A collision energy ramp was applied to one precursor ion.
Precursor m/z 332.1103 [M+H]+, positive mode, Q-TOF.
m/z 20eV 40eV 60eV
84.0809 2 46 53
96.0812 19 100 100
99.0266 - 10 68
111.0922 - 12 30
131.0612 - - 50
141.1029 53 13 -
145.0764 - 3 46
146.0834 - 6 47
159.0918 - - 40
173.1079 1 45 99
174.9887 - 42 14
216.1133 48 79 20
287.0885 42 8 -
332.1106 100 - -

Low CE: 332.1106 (C13H22N3O3S2+) most intense. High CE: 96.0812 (C6H10N+) most intense.
Question: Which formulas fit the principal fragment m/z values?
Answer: 287.0885 C12H19N2O2S2+, 174.9887 C6H7O2S2+, 141.1029 C7H13N2O+, 111.0922 C6H11N2+, 99.0266 C5H7S+, 96.0812 C6H10N+, 84.0809 C5H10N+
Question: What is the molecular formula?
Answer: C13H21N3O3S2
Question: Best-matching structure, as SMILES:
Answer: CCc1ccc(S(=O)(=O)NC2CCN(CC(N)=O)CC2)s1
